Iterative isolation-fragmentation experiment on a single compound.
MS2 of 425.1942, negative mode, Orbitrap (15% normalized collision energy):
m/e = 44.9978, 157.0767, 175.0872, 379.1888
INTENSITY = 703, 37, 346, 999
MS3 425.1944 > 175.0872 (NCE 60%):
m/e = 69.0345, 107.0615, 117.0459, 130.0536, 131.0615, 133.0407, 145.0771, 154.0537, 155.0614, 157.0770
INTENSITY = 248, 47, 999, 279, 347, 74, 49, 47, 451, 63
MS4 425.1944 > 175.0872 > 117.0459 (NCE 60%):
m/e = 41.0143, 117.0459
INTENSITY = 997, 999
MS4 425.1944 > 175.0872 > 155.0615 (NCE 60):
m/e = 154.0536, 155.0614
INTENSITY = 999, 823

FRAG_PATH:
C21H25N6O4- -(C11H14N4O3)-> C10H11N2O- -(C3H6O)-> C7H5N2-
C21H25N6O4- -(C11H14N4O3)-> C10H11N2O- -(H4O)-> C10H7N2-
Question: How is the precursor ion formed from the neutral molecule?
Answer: [M+HCOO]-
Question: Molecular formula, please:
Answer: C20H24N6O2
Question: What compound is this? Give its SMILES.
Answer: O=C(Nc1ccccc1N1CCCC1=O)NC1CCCN(c2ncccn2)C1
